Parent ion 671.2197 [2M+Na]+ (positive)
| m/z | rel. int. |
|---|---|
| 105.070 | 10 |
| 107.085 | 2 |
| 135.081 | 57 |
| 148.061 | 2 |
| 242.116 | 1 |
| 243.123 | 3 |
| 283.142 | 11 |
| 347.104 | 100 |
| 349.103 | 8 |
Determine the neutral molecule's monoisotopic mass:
324.1144
Elemental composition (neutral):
C15H20N2O4S
Precursor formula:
C30H40N4NaO8S2+
Formula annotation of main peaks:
135.081 C9H11O+; 105.070 C8H9+
Inferred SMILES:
COc1ccc(C)cc1CS(=O)(=O)Cc1nnc(C(C)C)o1
Which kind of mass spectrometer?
Bruker timsTOF Pro 2
Energy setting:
stepped 20/40/60 eV
CCS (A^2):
251.5
